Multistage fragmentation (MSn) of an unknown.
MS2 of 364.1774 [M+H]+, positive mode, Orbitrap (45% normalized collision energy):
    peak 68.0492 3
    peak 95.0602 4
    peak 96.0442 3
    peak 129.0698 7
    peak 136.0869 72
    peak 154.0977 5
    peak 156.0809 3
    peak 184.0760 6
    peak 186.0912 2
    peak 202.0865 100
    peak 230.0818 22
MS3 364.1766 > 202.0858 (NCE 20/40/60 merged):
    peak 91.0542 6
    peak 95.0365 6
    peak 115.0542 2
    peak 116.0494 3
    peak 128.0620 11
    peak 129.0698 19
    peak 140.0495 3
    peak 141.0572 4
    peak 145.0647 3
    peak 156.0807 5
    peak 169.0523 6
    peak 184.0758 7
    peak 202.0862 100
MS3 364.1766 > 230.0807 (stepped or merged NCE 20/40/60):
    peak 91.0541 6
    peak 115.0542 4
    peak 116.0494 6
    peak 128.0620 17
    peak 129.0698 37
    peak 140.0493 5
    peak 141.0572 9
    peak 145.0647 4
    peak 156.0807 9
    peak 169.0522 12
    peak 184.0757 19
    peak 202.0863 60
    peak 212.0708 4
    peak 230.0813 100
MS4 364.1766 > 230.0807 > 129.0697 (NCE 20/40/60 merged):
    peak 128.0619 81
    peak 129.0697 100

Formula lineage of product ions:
C20H22N5O2+ -(C9H12N)-> C11H10N4O2+
Proposed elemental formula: C20H21N5O2
Molecular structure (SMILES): Cc1cccc(Oc2ccc(C(=O)NC3CCc4nnc(C)n4C3)nc2)c1
